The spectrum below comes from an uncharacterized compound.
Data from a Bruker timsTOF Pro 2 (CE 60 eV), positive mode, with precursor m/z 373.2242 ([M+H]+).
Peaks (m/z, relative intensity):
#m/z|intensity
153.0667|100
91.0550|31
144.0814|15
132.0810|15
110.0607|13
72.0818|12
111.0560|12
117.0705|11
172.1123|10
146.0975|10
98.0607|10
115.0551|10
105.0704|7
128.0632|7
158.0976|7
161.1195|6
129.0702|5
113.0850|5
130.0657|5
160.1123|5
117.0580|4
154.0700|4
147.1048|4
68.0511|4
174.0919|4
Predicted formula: C20H28N4O3
Q: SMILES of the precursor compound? CCN1CCOC(CNC(=O)NCc2c(C)noc2C)C1c1ccccc1
Proper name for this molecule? rac-3-[(3,5-dimethyl-1,2-oxazol-4-yl)methyl]-1-{[(2R,3R)-4-ethyl-3-phenylmorpholin-2-yl]methyl}urea
